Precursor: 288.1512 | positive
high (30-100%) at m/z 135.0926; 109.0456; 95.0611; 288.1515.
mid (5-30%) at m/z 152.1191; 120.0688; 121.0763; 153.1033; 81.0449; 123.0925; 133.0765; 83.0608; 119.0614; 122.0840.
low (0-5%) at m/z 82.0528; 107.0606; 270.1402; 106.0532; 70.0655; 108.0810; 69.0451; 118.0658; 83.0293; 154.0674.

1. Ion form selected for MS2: [M+H]+
2. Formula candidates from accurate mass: C16H18FN3O (+1.9 ppm), C14H23FNO2P (-3.9 ppm), C19H17N3 (+5.8 ppm), C12H24ClF2NO2 (-8.5 ppm), C13H22FN3OS (-9.9 ppm); 17 CHNOPSFCl formulas within 10 ppm
3. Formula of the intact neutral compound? C16H18FN3O
4. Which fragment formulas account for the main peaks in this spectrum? 133.0765 C8H9N2+; 122.0840 C7H10N2+; 121.0763 C7H9N2+; 109.0456 C7H6F+; 107.0606 C6H7N2+; 83.0608 C4H7N2+; 82.0528 C4H6N2+; 81.0449 C4H5N2+
5. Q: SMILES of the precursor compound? O=C(Cc1ccccc1F)NCC1CCc2nccn2C1
6. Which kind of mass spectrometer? Bruker timsTOF Pro 2
7. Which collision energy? 40 eV
8. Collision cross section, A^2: 162.8
